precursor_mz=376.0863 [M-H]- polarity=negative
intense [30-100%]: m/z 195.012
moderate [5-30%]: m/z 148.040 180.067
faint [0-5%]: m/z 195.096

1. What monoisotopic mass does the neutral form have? 377.0933
2. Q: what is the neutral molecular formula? C18H19NO6S
3. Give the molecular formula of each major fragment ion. 195.012 C9H7O3S-; 180.067 C9H10NO3-; 148.040 C8H6NO2-
4. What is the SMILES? CCS(=O)(=O)c1ccccc1C(=O)Nc1cccc(OCC(=O)OC)c1
5. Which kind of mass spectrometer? Bruker timsTOF Pro 2
6. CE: 20 eV
7. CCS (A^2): 187.0
